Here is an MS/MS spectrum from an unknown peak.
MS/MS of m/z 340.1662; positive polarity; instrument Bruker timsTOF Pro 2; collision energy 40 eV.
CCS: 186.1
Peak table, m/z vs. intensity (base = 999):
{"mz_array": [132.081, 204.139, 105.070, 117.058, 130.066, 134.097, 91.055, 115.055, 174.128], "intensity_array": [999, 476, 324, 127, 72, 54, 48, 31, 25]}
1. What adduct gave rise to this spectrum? [M+H]+
2. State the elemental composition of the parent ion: C19H22N3O3+
3. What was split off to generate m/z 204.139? C6H4N2O2
4. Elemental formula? C19H21N3O3
5. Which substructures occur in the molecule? tertiary amine, benzene ring, morpholine, furan
6. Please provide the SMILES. CC1(C)COC(c2ccccc2)CN1Cc1nnc(-c2ccco2)o1
